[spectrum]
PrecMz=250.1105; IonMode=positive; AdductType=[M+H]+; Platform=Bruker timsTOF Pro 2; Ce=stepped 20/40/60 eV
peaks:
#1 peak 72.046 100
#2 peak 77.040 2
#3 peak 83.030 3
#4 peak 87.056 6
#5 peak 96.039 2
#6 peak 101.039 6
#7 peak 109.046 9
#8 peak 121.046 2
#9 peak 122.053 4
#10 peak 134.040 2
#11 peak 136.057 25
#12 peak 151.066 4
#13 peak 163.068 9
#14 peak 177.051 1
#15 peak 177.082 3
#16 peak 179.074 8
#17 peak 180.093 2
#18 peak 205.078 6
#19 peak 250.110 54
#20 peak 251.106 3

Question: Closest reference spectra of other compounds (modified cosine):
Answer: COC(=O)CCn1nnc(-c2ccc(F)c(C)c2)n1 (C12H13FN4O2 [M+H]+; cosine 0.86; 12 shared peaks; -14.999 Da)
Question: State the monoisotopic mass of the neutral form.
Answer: 249.1026
Question: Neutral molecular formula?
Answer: C11H12FN5O
Question: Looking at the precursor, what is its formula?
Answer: C11H13FN5O+
Question: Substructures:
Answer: amide, benzene ring, aryl fluoride
Question: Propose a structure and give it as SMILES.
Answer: Cc1cc(-c2nnn(CCC(N)=O)n2)ccc1F
